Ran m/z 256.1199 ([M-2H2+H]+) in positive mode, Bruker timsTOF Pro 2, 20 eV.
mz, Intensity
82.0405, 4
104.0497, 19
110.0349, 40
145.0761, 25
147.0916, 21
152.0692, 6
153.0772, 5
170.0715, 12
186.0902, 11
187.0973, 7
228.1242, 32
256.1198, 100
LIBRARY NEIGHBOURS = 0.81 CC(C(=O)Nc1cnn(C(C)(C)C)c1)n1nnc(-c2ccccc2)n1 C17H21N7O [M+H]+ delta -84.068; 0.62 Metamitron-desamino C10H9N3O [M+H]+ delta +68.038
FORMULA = C13H17N5O
RDBE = 8
SMILES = CCn1cc(NC(=O)NC(C)c2cccnc2)cn1
NAME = 3-(1-ethyl-1H-pyrazol-4-yl)-1-[1-(pyridin-3-yl)ethyl]urea
